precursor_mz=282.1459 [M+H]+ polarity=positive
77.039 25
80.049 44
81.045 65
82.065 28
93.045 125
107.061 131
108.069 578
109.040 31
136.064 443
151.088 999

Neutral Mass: 281.1376
Formula: C13H19N3O4
Fragments: 151.088 C8H11N2O+; 136.064 C7H8N2O+; 109.040 C5H5N2O+; 108.069 C6H8N2+; 107.061 C6H7N2+; 93.045 C5H5N2+; 81.045 C4H5N2+
Groups: carboxylic acid; amide; morpholine; pyrazole
Smiles: CC(C)c1cc(C(=O)N2CCOC(C(=O)O)C2)nn1C
Name: 4-[1-methyl-5-(propan-2-yl)-1H-pyrazole-3-carbonyl]morpholine-2-carboxylic acid
Instrument: Bruker timsTOF Pro 2
Collision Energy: 60 eV
Ccs: 163.5
